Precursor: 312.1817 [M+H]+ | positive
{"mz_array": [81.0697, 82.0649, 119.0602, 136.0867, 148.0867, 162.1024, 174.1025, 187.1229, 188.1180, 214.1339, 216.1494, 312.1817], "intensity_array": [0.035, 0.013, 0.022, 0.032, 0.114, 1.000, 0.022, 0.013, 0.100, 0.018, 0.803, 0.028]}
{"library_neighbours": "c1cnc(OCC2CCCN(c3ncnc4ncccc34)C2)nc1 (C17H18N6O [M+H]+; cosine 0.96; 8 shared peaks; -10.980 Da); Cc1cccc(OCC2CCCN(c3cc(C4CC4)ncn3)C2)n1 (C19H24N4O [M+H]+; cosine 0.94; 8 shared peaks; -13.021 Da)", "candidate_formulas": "C17H21N5O (-0.6 ppm), C9H25N7O3S (+1.5 ppm), C14H30FNOS2 (-2.8 ppm), C14H22FN5O2 (-4.3 ppm); 10 CHNOPSFCl formulas within 5 ppm", "formula": "C17H21N5O", "smiles": "c1cnc(OCC2CCCN(c3ccnc(C4CC4)n3)C2)nc1", "instrument": "Orbitrap ID-X", "collision_energy": "NCE 45%"}
